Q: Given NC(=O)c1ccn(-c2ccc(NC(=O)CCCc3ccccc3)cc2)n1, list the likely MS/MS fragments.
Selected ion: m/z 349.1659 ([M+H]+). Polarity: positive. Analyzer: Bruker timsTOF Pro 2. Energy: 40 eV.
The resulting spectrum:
strong (>30%): 332.1400 [C20H18N3O2+] 158.0725 [C9H8N3+]
medium (5-30%): 186.0669 [C10H8N3O+] 173.0609 157.0648 147.0811 [C10H11O+] 141.0455 [C9H5N2+] 131.0612 129.0709 [C10H9+] 91.0556 [C7H7+]
weak (<5%): 187.0510 117.0711 [C9H9+]
Ion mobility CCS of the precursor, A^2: 196.4
